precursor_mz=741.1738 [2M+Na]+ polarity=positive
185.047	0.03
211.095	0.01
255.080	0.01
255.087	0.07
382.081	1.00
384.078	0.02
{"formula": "C19H18ClNO4", "precursor_ion": "C38H36Cl2N2NaO8+", "groups": "ester, lactam, benzene ring, aryl chloride", "smiles": "CC(C)(Oc1ccc(Cl)cc1)C(=O)Oc1ccc2c(c1)CCC(=O)N2", "instrument": "Bruker timsTOF Pro 2", "collision_energy": "40 eV", "ccs": "275.8"}
